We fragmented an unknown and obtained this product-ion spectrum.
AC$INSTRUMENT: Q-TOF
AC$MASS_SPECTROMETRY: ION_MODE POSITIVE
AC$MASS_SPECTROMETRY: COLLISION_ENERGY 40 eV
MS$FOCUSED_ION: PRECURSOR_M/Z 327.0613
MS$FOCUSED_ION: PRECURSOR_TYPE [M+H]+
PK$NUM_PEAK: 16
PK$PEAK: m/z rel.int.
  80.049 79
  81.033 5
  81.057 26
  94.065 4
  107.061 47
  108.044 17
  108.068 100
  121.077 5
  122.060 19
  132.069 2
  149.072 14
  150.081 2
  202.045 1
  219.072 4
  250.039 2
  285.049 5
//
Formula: C14H12F2N2O3S
Smiles: CC(=O)Nc1cccc(NS(=O)(=O)c2ccc(F)c(F)c2)c1
